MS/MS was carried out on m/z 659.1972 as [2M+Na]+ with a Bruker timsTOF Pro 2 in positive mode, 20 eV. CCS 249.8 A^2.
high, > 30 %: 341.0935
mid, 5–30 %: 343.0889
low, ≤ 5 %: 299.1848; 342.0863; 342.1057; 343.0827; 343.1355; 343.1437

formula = C16H18N2O3S
rdbe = 9
